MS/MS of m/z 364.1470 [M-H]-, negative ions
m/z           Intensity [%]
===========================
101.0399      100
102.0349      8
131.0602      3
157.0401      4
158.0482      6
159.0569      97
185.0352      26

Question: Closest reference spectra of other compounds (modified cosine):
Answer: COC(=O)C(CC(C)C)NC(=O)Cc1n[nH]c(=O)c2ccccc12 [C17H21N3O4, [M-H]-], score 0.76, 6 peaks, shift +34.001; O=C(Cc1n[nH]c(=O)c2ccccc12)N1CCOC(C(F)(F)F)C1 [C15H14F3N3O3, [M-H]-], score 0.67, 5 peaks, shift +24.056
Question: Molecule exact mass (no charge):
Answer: 365.1540
Question: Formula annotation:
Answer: C21H20FN3O2
Question: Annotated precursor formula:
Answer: C21H19FN3O2-
Question: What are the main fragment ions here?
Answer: 185.0352 C10H5N2O2-, 159.0569 C9H7N2O-, 101.0399 C8H5-
Question: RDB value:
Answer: 13
Question: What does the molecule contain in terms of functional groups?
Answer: amide, benzene ring, pyrrolidine, aryl fluoride
Question: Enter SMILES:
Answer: O=C(Cc1n[nH]c(=O)c2ccccc12)N1CCCC1Cc1cccc(F)c1
Question: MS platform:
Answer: Bruker timsTOF Pro 2
Question: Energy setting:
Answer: 60 eV
Question: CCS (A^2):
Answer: 185.7
